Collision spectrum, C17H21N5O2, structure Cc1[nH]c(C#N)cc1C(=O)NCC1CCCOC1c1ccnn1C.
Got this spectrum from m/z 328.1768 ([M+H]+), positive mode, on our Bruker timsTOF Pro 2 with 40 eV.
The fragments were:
data = {94.065: 3, 95.061: 13, 97.065: 3, 105.045: 2, 108.081: 2, 121.076: 6, 122.084: 3, 133.040: 91, 134.085: 3, 135.093: 7, 149.108: 7, 161.108: 3, 167.119: 100, 179.118: 18}
CCS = 184.3
